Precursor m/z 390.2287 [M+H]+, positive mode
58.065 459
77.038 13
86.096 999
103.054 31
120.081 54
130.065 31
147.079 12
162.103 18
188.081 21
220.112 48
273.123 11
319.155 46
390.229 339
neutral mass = 389.2216
formula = C23H27N5O
diagnostic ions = 130.065 = indolylmethyl (quinolinium); 58.065 = dimethyliminium
groups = amide, tertiary amine, benzene ring, indole, imidazole
smiles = Cc1nc2cc(NC(=O)Cc3c[nH]c4ccccc34)ccc2n1CCCN(C)C
instrument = Orbitrap ID-X, MSn scans merged into one pseudo-MS2
collision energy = NCE 20/30/40/60 merged
